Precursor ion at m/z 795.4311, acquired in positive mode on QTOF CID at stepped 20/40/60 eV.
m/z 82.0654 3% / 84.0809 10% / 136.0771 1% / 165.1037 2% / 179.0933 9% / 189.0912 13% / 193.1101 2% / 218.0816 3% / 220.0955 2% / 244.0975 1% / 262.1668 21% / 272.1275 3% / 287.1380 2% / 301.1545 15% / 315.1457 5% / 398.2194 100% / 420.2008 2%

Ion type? [2M+H]+. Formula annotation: C21H27N5O3. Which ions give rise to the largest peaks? 398.2194 C21H28N5O3+; 262.1668 C13H20N5O+; 189.0912 C12H13O2+; 179.0933 C8H11N4O+; 84.0809 C5H10N+. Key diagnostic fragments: 84.0809 = tetrahydropyridinium (piperidine type). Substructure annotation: amide, secondary amine, benzene ring, piperidine, pyrrolidine. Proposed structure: Cc1c(C(=O)N2CCCC2c2ccc3c(c2)OCCO3)nnn1C1CCNCC1.
